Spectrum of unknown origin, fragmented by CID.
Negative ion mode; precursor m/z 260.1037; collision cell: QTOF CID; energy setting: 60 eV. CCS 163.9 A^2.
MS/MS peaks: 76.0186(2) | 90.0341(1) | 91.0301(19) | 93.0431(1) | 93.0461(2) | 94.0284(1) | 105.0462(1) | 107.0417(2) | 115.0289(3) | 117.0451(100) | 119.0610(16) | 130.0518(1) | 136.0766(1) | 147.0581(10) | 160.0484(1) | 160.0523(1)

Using [M-H]-, the arithmetic 260.1037 + 1.0073 gives 261.1110 Da for M.
Formula: C13H15N3O3, -1.4 ppm, RDBE 8 (one of 14 candidates at 10 ppm).
Sub-formulas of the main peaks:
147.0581 C8H7N2O-, loss of C5H7NO2
119.0610 C7H7N2-, loss of C6H7NO3
117.0451 C7H5N2-, loss of C6H9NO3
Portions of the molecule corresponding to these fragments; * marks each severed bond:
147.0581 *C(=O)c1ccc2nccn2c1
119.0610 *c1ccc2nccn2c1
117.0451 *c1ccc2nccn2c1
Output: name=(2S)-2-({imidazo[1,2-a]pyridin-6-yl}formamido)-3-methylbutanoic acid; formula=C13H15N3O3; smiles=CC(C)C(NC(=O)c1ccc2nccn2c1)C(=O)O
Note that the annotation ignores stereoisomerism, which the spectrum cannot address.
